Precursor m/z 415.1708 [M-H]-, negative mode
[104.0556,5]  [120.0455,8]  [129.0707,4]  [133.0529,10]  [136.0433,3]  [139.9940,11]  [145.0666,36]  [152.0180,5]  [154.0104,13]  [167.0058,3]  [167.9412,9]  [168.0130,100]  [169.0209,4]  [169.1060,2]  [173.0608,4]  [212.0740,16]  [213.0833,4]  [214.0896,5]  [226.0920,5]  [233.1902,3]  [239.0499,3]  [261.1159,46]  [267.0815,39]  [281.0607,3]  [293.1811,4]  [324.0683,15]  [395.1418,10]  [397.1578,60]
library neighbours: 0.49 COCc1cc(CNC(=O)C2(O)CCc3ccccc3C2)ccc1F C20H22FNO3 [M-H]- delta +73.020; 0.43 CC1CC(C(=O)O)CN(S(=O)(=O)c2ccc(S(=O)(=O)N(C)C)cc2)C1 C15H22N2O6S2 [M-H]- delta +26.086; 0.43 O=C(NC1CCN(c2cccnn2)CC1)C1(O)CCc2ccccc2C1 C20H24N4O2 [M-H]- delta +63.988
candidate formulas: C30H24O2 (+1.1 ppm), C22H28N2O4S (+2.6 ppm), C18H32Cl2F2N2O2 (-6.8 ppm); 141 CHNOPSFCl formulas within 10 ppm
formula: C22H28N2O4S
precursor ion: C22H27N2O4S-
smiles: CCN(CC)S(=O)(=O)c1ccc(CNC(=O)C2(O)CCc3ccccc3C2)cc1
instrument: Bruker timsTOF Pro 2
collision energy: 40 eV
ccs: 210.8
